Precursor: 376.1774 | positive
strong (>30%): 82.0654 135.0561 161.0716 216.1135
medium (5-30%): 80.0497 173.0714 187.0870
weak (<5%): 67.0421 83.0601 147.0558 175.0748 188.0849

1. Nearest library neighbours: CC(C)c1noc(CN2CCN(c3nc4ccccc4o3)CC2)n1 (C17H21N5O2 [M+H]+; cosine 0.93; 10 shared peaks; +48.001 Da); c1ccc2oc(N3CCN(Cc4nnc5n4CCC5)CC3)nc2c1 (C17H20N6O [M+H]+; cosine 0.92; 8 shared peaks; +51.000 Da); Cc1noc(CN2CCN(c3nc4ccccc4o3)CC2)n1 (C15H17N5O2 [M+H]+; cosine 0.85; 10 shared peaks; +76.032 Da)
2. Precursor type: [M+H]+
3. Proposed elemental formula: C21H21N5O2
4. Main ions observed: 216.1135 C12H14N3O+, 161.0716 C9H9N2O+, 82.0654 C5H8N+
5. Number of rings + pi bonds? 14
6. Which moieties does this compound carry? tertiary amine; benzene ring; piperazine
7. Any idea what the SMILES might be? Cc1ccc(-c2noc(CN3CCN(c4nc5ccccc5o4)CC3)n2)cc1
8. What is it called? 2-(4-{[3-(4-methylphenyl)-1,2,4-oxadiazol-5-yl]methyl}piperazin-1-yl)-1,3-benzoxazole
9. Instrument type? Bruker timsTOF Pro 2
10. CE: 40 eV
11. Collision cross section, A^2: 190.9
